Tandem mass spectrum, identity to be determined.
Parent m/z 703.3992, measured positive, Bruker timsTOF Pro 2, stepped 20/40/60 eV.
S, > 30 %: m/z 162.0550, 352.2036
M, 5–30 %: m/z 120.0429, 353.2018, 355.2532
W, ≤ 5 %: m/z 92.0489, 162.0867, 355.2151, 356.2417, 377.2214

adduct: [2M+H]+
formula: C21H25N3O2
groups: amide; aniline nitrogen; benzene ring; piperazine
smiles: c1cc(C(=O)N2CCN(c3cccc(C)c3C)CC2)ccc1NC(C)=O
name: N-{4-[4-(2,3-dimethylphenyl)piperazine-1-carbonyl]phenyl}acetamide
